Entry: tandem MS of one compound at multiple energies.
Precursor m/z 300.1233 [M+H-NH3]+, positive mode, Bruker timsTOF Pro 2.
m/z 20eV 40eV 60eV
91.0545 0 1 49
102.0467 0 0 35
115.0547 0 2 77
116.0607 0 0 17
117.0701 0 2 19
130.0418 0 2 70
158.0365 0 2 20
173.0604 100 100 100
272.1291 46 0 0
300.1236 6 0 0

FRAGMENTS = 272.1291 C16H18NO3+; 173.0604 C11H9O2+; 158.0365 C10H6O2+; 130.0418 C9H6O+; 117.0701 C9H9+; 115.0547 C9H7+; 102.0467 C8H6+; 91.0545 C7H7+
FORMULA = C17H20N2O4
SMILES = CCc1ccc2occ(C(=O)N3CCOC(C)C3C(N)=O)c2c1
NAME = (2R,3S)-4-(5-ethyl-1-benzofuran-3-carbonyl)-2-methylmorpholine-3-carboxamide
